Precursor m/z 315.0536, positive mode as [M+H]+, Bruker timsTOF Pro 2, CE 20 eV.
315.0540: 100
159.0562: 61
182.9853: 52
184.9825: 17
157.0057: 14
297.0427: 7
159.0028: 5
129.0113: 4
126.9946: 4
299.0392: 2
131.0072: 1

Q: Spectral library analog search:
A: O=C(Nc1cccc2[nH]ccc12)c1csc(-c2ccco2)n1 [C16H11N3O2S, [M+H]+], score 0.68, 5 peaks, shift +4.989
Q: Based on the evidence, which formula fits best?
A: C16H11ClN2O3
Q: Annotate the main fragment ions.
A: 297.0427 C16H10ClN2O2+; 182.9853 C8H4ClO3+; 159.0562 C9H7N2O+; 157.0057 C7H6ClO2+; 129.0113 C6H6ClO+
Q: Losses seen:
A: H2O (water) to 297.0427
Q: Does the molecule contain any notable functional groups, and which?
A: amide, nitrile, benzene ring, aryl chloride
Q: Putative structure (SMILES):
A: Cc1cccc(NC(=O)c2cc(Cl)c3c(c2)OCO3)c1C#N
